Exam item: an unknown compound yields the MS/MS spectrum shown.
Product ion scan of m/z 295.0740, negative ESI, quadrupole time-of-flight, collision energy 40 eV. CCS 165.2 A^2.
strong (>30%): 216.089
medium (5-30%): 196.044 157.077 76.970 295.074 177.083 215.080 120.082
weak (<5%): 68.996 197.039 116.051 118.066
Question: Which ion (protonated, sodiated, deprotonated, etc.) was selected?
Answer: [M-H]-
Question: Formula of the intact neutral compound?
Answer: C11H15F3N2O2S
Question: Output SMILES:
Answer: CC(NCC(F)(F)F)c1cccc(NS(C)(=O)=O)c1
Question: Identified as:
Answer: N-(3-{1-[(2,2,2-trifluoroethyl)amino]ethyl}phenyl)methanesulfonamide
